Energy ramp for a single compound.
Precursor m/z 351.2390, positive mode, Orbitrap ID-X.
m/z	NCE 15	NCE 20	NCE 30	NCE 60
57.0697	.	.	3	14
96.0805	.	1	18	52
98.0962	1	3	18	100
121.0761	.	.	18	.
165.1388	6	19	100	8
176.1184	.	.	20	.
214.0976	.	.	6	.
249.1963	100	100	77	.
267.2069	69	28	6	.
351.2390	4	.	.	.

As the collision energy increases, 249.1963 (C15H25N2O+) gives way to 98.0962 (C6H12N+) as the dominant ion.
{"adduct": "[M+H]+", "fragments": "267.2069 C15H27N2O2+; 249.1963 C15H25N2O+; 176.1184 C10H14N3+; 165.1388 C10H17N2+; 121.0761 C7H9N2+; 98.0962 C6H12N+; 96.0805 C6H10N+; 57.0697 C4H9+", "formula": "C18H30N4O3", "smiles": "Cc1noc(C2CC(O)CN2CC2CCN(C(=O)CC(C)C)CC2)n1"}
